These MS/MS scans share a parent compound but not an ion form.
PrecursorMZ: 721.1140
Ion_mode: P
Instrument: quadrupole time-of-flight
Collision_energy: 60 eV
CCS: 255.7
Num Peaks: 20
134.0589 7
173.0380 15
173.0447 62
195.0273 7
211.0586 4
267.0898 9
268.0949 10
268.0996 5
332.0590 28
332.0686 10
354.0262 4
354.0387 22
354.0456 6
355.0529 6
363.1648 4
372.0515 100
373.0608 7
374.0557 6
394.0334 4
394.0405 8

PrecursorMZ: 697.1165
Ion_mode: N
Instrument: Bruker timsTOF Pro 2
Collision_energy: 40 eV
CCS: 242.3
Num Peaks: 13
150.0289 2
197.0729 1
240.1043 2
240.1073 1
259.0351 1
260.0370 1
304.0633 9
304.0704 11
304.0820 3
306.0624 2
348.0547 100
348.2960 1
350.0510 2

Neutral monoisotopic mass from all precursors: 349.0624 from 721.1140 as [2M+Na]+, 349.0619 from 697.1165 as [2M-H]-.
Assigned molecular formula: C16H15NO6S. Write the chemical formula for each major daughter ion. from the [2M+Na]+ precursor, 372.0515 C16H15NNaO6S+; 134.0589 C8H8NO+. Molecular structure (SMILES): Cc1cccc(NS(=O)(=O)c2cccc3c2OCCO3)c1C(=O)O. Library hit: 2-(2,3-dihydro-1,4-benzodioxine-5-sulfonamido)-6-methylbenzoic acid.
